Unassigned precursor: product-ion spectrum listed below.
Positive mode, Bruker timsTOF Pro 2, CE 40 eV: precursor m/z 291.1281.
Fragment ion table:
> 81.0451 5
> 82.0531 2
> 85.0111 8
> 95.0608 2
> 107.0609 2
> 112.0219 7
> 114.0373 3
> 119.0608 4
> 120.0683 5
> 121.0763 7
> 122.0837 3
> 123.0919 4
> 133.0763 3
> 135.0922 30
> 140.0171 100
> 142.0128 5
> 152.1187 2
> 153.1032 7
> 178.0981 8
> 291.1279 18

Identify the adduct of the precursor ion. [M+H]+
neutral_monoisotopic_mass: 290.1201
Composition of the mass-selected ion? C14H19N4OS+
Exercise: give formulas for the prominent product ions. 178.0981 C9H12N3O+, 140.0171 C6H6NOS+, 135.0922 C8H11N2+, 123.0919 C7H11N2+, 121.0763 C7H9N2+, 120.0683 C7H8N2+, 112.0219 C5H6NS+, 81.0451 C4H5N2+
Interpret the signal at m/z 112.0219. C5H6NS+
Loss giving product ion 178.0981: C5H7NS
State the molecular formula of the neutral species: C14H18N4OS
RDB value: 8
Functional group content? amide; imidazole; thiazole
SMILES: CCc1ncsc1C(=O)NCC1CCc2nccn2C1
